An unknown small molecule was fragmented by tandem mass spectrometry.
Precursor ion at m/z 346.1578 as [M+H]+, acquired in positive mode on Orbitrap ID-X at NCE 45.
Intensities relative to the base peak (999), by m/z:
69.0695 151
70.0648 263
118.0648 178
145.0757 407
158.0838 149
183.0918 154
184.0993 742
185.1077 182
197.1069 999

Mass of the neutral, [M+H]+ basis: 346.1578 - 1.0073 = 345.1505 Da
Formula: C18H23N3O2S, -1.7 ppm, RDBE 9 (one of 30 candidates at 5 ppm).
Fragment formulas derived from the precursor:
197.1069 C13H13N2+, loss of C5H11NO2S
185.1077 C12H13N2+, loss of C6H11NO2S
184.0993 C12H12N2+, loss of C6H12NO2S
183.0918 C12H11N2+, loss of C6H13NO2S
145.0757 C9H9N2+, loss of C9H15NO2S
70.0648 C4H8N+, loss of C14H16N2O2S; pyrrolinium (proline/pyrrolidine immonium)
69.0695 C5H9+, loss of C13H15N3O2S
With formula C18H23N3O2S, the structure that explains the spectrum is O=S(=O)(CCC1CC1)N1CCCC1c1ncc(-c2ccccc2)[nH]1.
